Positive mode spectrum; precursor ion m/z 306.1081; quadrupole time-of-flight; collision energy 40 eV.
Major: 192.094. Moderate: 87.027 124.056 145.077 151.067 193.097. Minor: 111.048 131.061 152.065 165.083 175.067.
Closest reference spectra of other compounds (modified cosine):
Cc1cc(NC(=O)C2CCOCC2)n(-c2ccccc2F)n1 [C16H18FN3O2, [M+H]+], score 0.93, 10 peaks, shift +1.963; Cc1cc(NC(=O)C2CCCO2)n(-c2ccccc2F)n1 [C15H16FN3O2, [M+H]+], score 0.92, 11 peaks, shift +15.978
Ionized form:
[M+H]+
Formula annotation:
C15H16FN3OS
Peak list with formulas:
192.094 C10H11FN3+, 175.067 C10H8FN2+, 87.027 C4H7S+
Functional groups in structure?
amide; thioether; benzene ring; pyrazole; aryl fluoride
Which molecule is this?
N-[1-(2-fluorophenyl)-3-methyl-1H-pyrazol-5-yl]thiolane-2-carboxamide
Translate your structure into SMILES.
Cc1cc(NC(=O)C2CCCS2)n(-c2ccccc2F)n1
